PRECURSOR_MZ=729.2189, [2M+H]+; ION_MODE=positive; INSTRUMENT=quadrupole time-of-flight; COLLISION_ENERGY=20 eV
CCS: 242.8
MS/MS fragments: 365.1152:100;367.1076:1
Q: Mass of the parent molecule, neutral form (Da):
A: 364.1068
Q: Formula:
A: C15H19F3N2O3S
